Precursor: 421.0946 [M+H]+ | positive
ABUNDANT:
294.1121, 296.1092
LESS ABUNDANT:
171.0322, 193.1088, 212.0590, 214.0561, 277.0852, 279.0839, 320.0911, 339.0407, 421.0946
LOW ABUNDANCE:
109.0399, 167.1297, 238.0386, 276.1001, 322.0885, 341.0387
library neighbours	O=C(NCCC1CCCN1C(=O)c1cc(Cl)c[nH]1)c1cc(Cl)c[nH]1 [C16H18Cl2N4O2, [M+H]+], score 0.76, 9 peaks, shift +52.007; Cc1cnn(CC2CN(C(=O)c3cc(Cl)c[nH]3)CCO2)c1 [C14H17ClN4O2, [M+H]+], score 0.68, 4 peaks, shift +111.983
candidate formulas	C18H18Cl2N6O2 (+1.2 ppm), C21H21FO4S2 (+1.9 ppm), C13H22F6O4S2 (+2.3 ppm), C14H23Cl2F5O4 (-4.8 ppm), C10H22F5N4O2PS2 (+7.4 ppm); 267 CHNOPSFCl formulas within 10 ppm
formula	C18H18Cl2N6O2
smiles	Cn1cc(C2CN(C(=O)c3cc(Cl)c[nH]3)CCN2C(=O)c2cc(Cl)c[nH]2)cn1
instrument	Bruker timsTOF Pro 2
collision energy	20 eV
ccs	206.5
